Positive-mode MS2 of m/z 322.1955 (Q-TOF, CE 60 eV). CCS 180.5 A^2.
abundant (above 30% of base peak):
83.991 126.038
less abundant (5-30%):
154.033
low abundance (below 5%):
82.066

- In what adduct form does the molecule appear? [M+H]+
- Computed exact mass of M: 321.1875
- Elemental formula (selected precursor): C17H28N3OS+
- Which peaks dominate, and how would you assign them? 154.033 C7H8NOS+; 126.038 C6H8NS+; 83.991 C3H2NS+
- Annotate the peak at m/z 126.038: C6H8NS+
- Product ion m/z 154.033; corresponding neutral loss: C10H20N2
- Suggest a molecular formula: C17H27N3OS
- Unsaturation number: 6
- Functional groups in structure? amide, tertiary amine, thiazole
- Suggested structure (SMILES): CC(C)c1ncc(C(=O)N2CCCN(C3CCCC3)CC2)s1
- Name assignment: 1-cyclopentyl-4-[2-(propan-2-yl)-1,3-thiazole-5-carbonyl]-1,4-diazepane
